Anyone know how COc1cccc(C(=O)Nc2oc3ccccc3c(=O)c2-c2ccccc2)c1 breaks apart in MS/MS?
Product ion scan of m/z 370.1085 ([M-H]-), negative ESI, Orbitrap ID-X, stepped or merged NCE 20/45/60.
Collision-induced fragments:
# Minor
44.9977,278.0449 [C16H8NO4-]
# Moderate
92.0261 [C6H4O-],151.0392,165.0702,234.0552 [C15H8NO2-],235.0629 [C15H9NO2-],355.0843 [C22H13NO4-]
# Major
193.0649 [C14H9O-],250.0864 [C16H12NO2-],370.1076 [C23H16NO4-]
